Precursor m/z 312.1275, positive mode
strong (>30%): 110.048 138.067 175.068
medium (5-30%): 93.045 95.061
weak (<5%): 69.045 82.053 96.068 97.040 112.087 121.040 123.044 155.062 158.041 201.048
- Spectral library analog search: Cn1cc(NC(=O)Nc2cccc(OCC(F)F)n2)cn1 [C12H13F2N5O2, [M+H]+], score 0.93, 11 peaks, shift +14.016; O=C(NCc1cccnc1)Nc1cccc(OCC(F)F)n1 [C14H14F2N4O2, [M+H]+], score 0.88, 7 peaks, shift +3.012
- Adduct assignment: [M+H]+
- Possible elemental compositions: C11H20F2N3O3P (-2.6 ppm), C13H15F2N5O2 (+2.7 ppm), C11H23FN3O2PS (-9.8 ppm); 33 CHNOPSFCl formulas within 10 ppm
- Proposed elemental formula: C13H15F2N5O2
- Write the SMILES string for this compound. Cc1n[nH]c(C)c1NC(=O)Nc1cccc(OCC(F)F)n1
- Which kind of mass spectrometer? Bruker timsTOF Pro 2
- Collision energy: 40 eV
- CCS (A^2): 168.8
